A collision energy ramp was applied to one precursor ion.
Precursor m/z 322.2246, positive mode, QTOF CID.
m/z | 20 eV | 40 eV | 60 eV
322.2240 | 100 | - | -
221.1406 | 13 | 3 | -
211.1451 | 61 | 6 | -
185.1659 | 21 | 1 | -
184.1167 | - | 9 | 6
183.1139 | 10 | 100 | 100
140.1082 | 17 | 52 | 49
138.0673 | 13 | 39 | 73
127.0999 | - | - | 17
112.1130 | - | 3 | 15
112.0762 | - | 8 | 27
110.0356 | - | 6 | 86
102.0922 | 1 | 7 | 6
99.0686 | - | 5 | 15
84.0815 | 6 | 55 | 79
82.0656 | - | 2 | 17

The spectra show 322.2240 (C16H28N5O2+) as the strongest signal at low energy, with 183.1139 (C9H15N2O2+) taking its place at high energy.
Adduct	[M+H]+
Fragments	221.1406 C11H17N4O+, 211.1451 C11H19N2O2+, 185.1659 C10H21N2O+, 183.1139 C9H15N2O2+, 140.1082 C8H14NO+, 138.0673 C6H8N3O+, 127.0999 C5H11N4+, 112.1130 C7H14N+
Formula	C16H27N5O2
Smiles	N1(C2CCN(C(=O)Nc3cnn(CC)c3)CC2)CCOC(C)C1
